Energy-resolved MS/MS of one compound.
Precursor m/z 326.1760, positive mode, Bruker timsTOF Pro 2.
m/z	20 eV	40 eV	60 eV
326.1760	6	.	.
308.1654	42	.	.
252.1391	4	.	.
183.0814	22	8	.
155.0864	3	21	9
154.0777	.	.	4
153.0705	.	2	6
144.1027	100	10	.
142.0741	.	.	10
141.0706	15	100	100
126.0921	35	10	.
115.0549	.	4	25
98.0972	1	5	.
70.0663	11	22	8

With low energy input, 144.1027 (C7H14NO2+) is the prominent product ion; with high energy input, 141.0706 (C11H9+) is.
How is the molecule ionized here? [M+H]+
Fragment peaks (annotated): 308.1654 C20H22NO2+; 183.0814 C13H11O+; 155.0864 C12H11+; 144.1027 C7H14NO2+; 141.0706 C11H9+; 126.0921 C7H12NO+; 70.0663 C4H8N+
Deduce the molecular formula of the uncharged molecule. C20H23NO3
Canonical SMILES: CC(CN(C(=O)CCc1ccc2ccccc2c1)C1CC1)C(=O)O
